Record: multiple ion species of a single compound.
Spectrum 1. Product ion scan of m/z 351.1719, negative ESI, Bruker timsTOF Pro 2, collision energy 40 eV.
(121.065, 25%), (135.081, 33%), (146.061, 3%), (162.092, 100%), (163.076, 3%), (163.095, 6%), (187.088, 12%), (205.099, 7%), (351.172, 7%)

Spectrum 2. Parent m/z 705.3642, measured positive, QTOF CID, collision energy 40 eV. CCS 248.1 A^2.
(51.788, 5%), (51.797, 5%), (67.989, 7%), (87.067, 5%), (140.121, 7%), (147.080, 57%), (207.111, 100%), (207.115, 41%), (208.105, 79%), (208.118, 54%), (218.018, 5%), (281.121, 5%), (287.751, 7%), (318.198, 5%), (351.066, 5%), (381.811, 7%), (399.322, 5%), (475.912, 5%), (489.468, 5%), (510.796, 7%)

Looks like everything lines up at 352.1792 from 351.1719 as [M-H]-, 352.1785 from 705.3642 as [2M+H]+ neutral.
Determine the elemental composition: C21H24N2O3
Major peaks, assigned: from the [M-H]- precursor, 205.099 C11H13N2O2-; 187.088 C11H11N2O-; 162.092 C10H12NO-; 135.081 C9H11O-; 121.065 C8H9O-
Structure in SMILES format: Cc1ccc2c(c1C)OCC2NC(=O)c1cc2c([nH]c1=O)CCCCC2
